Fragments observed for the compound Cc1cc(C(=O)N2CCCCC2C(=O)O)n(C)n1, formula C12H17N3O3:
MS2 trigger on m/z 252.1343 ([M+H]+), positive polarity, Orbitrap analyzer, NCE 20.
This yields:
strong (>30%): 252.1341
medium (5-30%): 123.0549
weak (<5%): 84.0804 208.1443
